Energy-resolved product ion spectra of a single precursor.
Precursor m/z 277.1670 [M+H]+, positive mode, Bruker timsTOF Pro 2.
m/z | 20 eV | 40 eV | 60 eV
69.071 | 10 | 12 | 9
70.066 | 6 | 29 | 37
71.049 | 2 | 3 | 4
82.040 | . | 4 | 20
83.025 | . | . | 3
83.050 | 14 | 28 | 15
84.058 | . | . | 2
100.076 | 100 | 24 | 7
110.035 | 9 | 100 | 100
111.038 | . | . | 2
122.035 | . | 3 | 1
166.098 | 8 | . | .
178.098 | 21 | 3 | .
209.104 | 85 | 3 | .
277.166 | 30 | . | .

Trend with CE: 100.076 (C5H10NO+) dominant early, 110.035 (C4H4N3O+) dominant late.
FRAGMENTS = 209.104 C9H13N4O2+; 178.098 C9H12N3O+; 110.035 C4H4N3O+; 100.076 C5H10NO+; 83.050 C5H7O+; 82.040 C3H4N3+; 70.066 C4H8N+; 69.071 C5H9+
FORMULA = C14H20N4O2
SMILES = C1CC1C(C)n1cc(NC(=O)NC2C3COCC32)cn1
